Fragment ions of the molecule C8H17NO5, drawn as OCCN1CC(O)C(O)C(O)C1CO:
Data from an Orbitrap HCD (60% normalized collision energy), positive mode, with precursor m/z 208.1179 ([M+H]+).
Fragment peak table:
74.060 999 C3H8NO+
56.049 767 C3H6N+
45.033 461 C2H5O+
69.033 398 C4H5O+
58.065 341 C3H8N+
146.081 316 C6H12NO3+
94.065 271 C6H8N+
86.060 265 C4H8NO+
82.065 235 C5H8N+
88.075 228 C4H10NO+
80.049 218 C5H6N+
44.049 206 C2H6N+
